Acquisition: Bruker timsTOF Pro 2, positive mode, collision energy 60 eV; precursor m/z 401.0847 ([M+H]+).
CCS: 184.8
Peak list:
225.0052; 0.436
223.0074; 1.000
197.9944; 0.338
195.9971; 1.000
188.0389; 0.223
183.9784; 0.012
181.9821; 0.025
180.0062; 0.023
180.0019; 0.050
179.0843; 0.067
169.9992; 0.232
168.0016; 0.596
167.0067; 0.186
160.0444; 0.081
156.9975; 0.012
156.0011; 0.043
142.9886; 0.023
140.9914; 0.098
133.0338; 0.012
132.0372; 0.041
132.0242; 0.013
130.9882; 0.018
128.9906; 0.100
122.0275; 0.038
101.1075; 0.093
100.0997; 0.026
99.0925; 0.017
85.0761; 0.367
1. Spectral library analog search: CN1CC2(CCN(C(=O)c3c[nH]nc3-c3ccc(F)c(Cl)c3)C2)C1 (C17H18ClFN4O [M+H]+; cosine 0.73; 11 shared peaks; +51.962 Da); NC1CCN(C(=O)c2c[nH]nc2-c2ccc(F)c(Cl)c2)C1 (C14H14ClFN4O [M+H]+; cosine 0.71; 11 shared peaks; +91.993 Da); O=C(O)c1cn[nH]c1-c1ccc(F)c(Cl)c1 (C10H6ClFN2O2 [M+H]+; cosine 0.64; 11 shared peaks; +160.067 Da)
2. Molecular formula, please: C16H18ClFN4O3S
3. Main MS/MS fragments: 179.0843 C6H15N2O2S+; 128.9906 C6H3ClF+; 122.0275 C3H8NO2S+; 101.1075 C5H13N2+
4. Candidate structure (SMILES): CC1CN(C(=O)c2c[nH]nc2-c2ccc(F)c(Cl)c2)CCN1S(C)(=O)=O
5. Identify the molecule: (2S)-4-[3-(3-chloro-4-fluorophenyl)-1H-pyrazole-4-carbonyl]-1-methanesulfonyl-2-methylpiperazine
